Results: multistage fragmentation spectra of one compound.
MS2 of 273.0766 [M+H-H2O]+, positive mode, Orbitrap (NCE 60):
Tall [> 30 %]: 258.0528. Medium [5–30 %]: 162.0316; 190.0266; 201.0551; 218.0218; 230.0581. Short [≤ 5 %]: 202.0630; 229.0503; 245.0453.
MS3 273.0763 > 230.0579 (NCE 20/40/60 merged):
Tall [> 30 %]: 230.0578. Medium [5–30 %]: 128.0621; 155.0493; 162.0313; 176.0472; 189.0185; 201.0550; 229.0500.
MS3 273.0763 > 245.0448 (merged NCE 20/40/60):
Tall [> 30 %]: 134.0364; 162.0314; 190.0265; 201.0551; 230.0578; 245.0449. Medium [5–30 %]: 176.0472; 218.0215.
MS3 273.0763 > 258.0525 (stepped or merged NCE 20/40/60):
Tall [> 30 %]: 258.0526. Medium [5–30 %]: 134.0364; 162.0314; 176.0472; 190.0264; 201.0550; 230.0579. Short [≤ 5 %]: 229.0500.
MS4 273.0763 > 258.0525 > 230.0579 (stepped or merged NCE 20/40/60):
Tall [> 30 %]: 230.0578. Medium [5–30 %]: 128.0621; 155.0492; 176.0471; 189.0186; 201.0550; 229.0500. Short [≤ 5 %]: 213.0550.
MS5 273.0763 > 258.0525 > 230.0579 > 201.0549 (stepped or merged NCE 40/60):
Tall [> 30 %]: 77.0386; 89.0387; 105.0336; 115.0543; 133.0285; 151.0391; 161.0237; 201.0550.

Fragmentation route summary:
C15H13O5+ -(C2H3O)-> C13H10O4+
C15H13O5+ -(C2H4)-> C13H9O5+
C15H13O5+ -(CH3)-> C14H10O5+ -(CO)-> C13H10O4+ -(CHO)-> C12H9O3+
formula	C15H14O6
np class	Polyketides > Naphthalenes > Naphthalenes and derivatives
smiles	c1c(O)cc(OC)c2c(O)c3c(cc12)OC(C)(O)CC3=O
name	O8-Demethylfonsecin B
main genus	Aspergillus
